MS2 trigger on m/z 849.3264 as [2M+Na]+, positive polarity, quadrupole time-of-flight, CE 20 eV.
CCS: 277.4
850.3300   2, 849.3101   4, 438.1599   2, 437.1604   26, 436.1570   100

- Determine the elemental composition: C18H22F3N5O3
